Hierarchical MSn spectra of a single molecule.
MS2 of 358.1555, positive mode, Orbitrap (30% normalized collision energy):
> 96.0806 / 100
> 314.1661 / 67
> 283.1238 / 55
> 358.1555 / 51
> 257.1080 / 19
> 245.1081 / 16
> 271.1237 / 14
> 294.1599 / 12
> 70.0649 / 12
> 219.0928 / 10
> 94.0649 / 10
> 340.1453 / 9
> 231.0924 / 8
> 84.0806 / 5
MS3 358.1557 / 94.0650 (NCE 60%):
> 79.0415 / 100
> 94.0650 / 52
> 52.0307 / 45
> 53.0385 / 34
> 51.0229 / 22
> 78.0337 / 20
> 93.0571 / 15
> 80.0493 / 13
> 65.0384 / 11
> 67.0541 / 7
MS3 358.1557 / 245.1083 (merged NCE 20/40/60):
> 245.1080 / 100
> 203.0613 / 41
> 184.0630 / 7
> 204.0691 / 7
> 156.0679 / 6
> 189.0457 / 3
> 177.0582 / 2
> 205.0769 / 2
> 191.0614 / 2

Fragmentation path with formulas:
C19H21FN3O3+, minus C13H13FN2O3 gives C6H8N+
C19H21FN3O3+, minus C5H7NO2 gives C14H14FN2O+
Adduct: [M+H]+
Formula: C19H20FN3O3
Name: Danofloxacin
Smiles: CN1CC2CC1CN2c1cc2c(cc1F)c(=O)c(C(=O)O)cn2C1CC1
